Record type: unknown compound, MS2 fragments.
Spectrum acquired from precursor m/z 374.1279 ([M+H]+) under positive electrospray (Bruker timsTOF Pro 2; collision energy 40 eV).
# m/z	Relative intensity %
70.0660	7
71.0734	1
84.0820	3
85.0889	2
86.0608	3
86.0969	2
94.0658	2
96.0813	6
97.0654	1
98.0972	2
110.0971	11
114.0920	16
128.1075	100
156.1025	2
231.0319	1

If [M+H]+ is correct, the neutral compound is 374.1279 - 1.0073 = 373.1206 Da.
Searched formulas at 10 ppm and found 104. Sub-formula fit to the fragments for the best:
C16H23NO7S +2.9 ppm, 100%
C19H20ClN3O3 +3.5 ppm, 100%
C18H20N3O4P +4.0 ppm, 100%
Both C19H20ClN3O3 and C16H23NO7S account for the product ions equally. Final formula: C19H20ClN3O3 (+3.5 ppm, RDBE 11).
Fragment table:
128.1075 C7H14NO+, loss of C12H7ClN2O2
114.0920 C6H12NO+, loss of C13H9ClN2O2
110.0971 C7H12N+, loss of C12H9ClN2O3
96.0813 C6H10N+, loss of C13H11ClN2O3
70.0660 C4H8N+, loss of C15H13ClN2O3
The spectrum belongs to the C19H20ClN3O3 compound CC1CN(C(=O)Cn2cc(C#N)c(=O)c3cc(C)cc(Cl)c32)CC(C)O1.
